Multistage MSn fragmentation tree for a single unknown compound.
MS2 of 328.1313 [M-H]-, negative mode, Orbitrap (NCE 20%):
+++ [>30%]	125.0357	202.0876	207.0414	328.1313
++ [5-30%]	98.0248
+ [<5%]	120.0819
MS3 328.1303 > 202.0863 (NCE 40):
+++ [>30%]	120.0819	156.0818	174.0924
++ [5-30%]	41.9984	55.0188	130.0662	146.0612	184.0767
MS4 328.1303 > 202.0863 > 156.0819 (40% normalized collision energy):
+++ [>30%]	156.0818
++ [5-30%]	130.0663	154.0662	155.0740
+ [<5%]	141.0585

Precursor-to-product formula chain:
C17H18N3O4- -(C5H6N2O2)-> C12H12NO2- -(CH2O2)-> C11H10N-
FORMULA	C17H19N3O4
SMILES	Cc1ccc(NC(=O)CCC(=O)NNC(=O)c2ccco2)c(C)c1
